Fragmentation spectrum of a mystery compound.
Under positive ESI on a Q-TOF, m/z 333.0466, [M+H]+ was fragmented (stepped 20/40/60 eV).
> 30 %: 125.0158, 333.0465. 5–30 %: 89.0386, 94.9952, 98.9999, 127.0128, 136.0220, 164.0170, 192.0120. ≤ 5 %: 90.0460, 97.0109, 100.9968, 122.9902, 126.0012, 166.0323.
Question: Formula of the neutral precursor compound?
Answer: C16H13ClN2O2S
Question: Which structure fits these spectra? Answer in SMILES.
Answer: Cc1nc(-c2cc(C(=O)NCc3ccc(Cl)cc3)co2)cs1
